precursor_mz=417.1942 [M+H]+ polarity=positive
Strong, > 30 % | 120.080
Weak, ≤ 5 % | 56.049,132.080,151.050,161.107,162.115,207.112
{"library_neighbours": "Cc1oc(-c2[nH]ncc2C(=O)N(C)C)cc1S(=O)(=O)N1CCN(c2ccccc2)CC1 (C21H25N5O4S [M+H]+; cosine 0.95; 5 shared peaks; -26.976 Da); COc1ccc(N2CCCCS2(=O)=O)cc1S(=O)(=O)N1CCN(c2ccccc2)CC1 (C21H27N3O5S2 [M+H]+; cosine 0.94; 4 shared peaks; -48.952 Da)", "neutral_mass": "416.1882", "candidate_formulas": "C23H29ClN2O3 (+0.6 ppm), C16H29ClN8OS (-1.0 ppm), C21H28N4O3S (-3.1 ppm), C21H33FO3S2 (+3.4 ppm), C14H28N10OS2 (-4.7 ppm); 63 CHNOPSFCl formulas within 5 ppm", "formula": "C21H28N4O3S", "fragments": "162.115 C10H14N2+; 120.080 C8H10N+; 56.049 C3H6N+", "rdbe": "10", "name": "2-(2-METHYLPROPYL)-7-[(4-PHENYLPIPERAZIN-1-YL)SULFONYL]-1H,2H,3H,4H-PYRROLO[1,2-A]PYRAZIN-1-ONE", "smiles": "c1cccc(N2CCN(S(=O)(=O)c3cc4n(c3)CCN(CC(C)C)C4=O)CC2)c1", "instrument": "Orbitrap ID-X", "collision_energy": "NCE 60%"}
